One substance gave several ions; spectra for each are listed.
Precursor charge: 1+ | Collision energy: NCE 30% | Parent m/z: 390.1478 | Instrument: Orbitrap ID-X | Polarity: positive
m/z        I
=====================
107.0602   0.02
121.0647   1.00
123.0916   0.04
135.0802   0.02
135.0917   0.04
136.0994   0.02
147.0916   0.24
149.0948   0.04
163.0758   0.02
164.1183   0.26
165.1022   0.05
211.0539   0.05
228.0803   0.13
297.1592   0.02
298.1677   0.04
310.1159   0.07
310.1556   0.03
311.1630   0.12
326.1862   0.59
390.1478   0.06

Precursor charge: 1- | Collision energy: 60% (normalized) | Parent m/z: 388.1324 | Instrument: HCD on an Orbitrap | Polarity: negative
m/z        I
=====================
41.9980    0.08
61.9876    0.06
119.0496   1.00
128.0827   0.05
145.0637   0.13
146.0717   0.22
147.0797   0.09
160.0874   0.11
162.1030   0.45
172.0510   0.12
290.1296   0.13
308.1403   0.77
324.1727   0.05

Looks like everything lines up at 389.1405 from 390.1478 as [M+H]+, 389.1397 from 388.1324 as [M-H]- neutral.
FORMULA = C19H23N3O4S
FRAGMENTS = from the [M+H]+ precursor, 326.1862 C19H24N3O2+; 228.0803 C9H14N3O2S+; 164.1183 C9H14N3+; 147.0916 C9H11N2+; 121.0647 C8H9O+
SMILES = COc1ccc(CCC(=O)Nc2cc3c(cc2C)N(C)S(=O)(=O)N3C)cc1
